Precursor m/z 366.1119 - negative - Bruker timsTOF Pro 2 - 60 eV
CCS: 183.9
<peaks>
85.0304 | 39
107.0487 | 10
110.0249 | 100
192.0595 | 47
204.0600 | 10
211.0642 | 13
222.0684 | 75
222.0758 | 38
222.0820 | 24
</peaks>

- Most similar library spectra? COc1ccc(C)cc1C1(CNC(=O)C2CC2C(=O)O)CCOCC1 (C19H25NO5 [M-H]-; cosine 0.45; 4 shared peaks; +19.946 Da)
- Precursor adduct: [M-H]-
- Neutral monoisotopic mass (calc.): 367.1187
- Proposed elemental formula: C18H22ClNO5
- Anyone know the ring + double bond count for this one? 8
- 2D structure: COc1ccc(Cl)cc1C1(CNC(=O)C2CC2C(=O)O)CCOCC1
